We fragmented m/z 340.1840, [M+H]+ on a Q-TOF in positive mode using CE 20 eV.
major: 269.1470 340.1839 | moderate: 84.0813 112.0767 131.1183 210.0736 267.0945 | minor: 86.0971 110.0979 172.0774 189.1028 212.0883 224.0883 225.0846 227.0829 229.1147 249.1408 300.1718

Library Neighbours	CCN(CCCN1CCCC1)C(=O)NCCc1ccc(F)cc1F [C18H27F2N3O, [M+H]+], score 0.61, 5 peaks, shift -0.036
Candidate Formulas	C20H25N3S (-0.6 ppm), C17H23F2N3O2 (+2.6 ppm), C11H26ClN7O3 (-5.4 ppm), C14H30ClN3O2S (+5.9 ppm), C22H23F2N (-9.2 ppm); 31 CHNOPSFCl formulas within 10 ppm
Formula	C17H23F2N3O2
Smiles	CN(CC(=O)NC1CCN(c2ccccc2OC(F)F)C1)C1CC1
